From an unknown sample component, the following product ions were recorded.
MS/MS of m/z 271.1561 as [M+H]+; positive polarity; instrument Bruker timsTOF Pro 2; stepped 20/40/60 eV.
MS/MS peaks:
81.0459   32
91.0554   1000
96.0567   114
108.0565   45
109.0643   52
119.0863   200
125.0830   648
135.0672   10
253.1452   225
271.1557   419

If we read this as [M+H]+, the neutral should be 271.1561 - 1.0073 = 270.1488 Da.
We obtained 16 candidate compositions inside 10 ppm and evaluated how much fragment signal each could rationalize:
C12H19FN4O2 -1.4 ppm, 100%
C15H18N4O +2.8 ppm, 100%
C13H23N2O2P -3.3 ppm, 100%
Equal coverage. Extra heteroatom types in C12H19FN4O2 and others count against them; C15H18N4O stands (+2.8 ppm, RDBE 9).
Which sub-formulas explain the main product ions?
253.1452 C15H17N4+, loss of water (H2O)
125.0830 C5H9N4+, loss of C10H10O
119.0863 C9H11+, loss of C6H8N4O
108.0565 C5H6N3+, loss of C10H13NO
96.0567 C4H6N3+, loss of C11H13NO
91.0554 C7H7+, loss of C8H12N4O; benzyl/tropylium
81.0459 C4H5N2+, loss of C11H14N2O
Proposed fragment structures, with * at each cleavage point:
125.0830 *NCc1nccc(N)n1
119.0863 *C(CC)c1ccccc1
108.0565 *Cc1nccc(N)n1
96.0567 *c1nccc(N)n1
So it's CCC(C(=O)NCc1nccc(N)n1)c1ccccc1, which fits C15H18N4O.
